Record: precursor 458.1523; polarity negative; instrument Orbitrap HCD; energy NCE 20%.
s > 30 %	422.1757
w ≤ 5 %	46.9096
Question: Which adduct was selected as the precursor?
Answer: [M+Cl]-
Question: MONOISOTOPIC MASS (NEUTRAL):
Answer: 423.1828
Question: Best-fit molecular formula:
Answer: C20H29N3O5S
Question: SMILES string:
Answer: CCCN(CCC)C(=O)C1CCN(S(=O)(=O)c2ccc3c(c2)NC(=O)CO3)CC1
